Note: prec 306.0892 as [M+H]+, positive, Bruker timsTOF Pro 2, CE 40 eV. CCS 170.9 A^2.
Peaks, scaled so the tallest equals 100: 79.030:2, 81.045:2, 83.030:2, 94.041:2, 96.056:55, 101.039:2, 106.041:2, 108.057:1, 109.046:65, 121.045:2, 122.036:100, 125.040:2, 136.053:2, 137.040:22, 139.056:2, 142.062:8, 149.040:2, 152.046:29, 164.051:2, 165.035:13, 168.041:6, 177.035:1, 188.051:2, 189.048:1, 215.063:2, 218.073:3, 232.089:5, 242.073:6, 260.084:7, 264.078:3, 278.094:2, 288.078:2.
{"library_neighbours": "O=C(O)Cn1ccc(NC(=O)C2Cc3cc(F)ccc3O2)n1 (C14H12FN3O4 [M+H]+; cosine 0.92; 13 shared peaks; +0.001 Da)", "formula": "C14H12FN3O4", "fragments": "165.035 C9H6FO2+, 137.040 C8H6FO+, 109.046 C7H6F+", "smiles": "O=C(O)Cn1ccc(NC(=O)C2Cc3cccc(F)c3O2)n1"}
